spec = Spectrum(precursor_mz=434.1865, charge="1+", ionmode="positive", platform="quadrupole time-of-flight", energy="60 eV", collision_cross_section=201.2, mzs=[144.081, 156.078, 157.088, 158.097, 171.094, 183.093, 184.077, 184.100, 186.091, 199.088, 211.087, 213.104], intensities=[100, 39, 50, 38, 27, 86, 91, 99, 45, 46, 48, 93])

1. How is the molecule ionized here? [M+H]+
2. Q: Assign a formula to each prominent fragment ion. 211.087 C13H11N2O+, 183.093 C12H11N2+
3. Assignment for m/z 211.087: C13H11N2O+
4. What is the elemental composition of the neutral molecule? C20H27N5O4S
5. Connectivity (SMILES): Cc1c(C(=O)N2CC(C)OC(C)C2)nnn1-c1cccc2c1CCN(S(C)(=O)=O)C2
